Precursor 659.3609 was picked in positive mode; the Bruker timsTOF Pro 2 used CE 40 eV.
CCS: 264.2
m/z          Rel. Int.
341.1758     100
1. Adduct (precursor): [2M+Na]+
2. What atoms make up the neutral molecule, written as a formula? C17H23FN4O
3. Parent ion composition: C34H46F2N8NaO2+
